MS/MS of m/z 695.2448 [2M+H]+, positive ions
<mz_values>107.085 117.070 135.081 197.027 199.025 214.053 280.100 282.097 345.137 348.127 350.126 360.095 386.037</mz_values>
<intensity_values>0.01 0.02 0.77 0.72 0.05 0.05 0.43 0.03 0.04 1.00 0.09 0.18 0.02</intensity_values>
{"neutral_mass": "347.1191", "formula": "C18H21NO4S", "precursor_ion": "C36H43N2O8S2+", "smiles": "Cc1ccc(S(C)(=O)=O)cc1C(=O)N1CCCCC1c1ccco1", "name": "2-(furan-2-yl)-1-(5-methanesulfonyl-2-methylbenzoyl)piperidine", "instrument": "Bruker timsTOF Pro 2", "collision_energy": "20/40/60 eV combined", "ccs": "246.6"}
